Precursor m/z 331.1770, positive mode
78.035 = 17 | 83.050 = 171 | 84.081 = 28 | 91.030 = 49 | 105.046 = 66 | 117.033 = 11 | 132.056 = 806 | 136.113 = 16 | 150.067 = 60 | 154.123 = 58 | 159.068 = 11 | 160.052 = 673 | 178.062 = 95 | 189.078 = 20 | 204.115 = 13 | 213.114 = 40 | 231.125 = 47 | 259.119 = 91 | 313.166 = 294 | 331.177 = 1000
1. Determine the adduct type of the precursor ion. [M+H]+
2. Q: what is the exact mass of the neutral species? 330.1692
3. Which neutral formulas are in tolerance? C12H25F3N4OS (-1.2 ppm), C16H30Cl2F2 (+1.4 ppm), C17H22N4O3 (+1.6 ppm), C17H30O2S2 (+3.0 ppm), C12H28F2N4S2 (-7.9 ppm); 39 CHNOPSFCl formulas within 10 ppm
4. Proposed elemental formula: C17H22N4O3
5. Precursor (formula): C17H23N4O3+
6. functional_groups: amide, pyridine, morpholine, imidazole
7. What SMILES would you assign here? Cn1cnc2c(C(=O)N3CC(C)(C)OC4(CCOC4)C3)ccnc21
8. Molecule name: 7,7-dimethyl-9-{3-methyl-3H-imidazo[4,5-b]pyridine-7-carbonyl}-2,6-dioxa-9-azaspiro[4.5]decane
9. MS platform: Bruker timsTOF Pro 2
10. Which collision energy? 20/40/60 eV combined
11. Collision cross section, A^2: 177.6
